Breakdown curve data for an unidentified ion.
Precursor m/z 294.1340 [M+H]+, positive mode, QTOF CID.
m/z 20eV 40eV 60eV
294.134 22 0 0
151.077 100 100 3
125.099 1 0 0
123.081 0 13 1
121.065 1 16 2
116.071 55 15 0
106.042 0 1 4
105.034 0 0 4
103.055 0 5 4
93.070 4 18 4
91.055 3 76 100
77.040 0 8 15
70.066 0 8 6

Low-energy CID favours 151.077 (C9H11O2+), whereas high-energy CID favours 91.055 (C7H7+).
Top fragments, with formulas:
151.077 C9H11O2+; 123.081 C8H11O+; 121.065 C8H9O+; 116.071 C5H10NO2+; 93.070 C7H9+; 91.055 C7H7+; 77.040 C6H5+
Chemical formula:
C15H19NO5
Structure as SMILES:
COc1cccc(OC)c1CC(=O)N1CCCC1C(=O)O
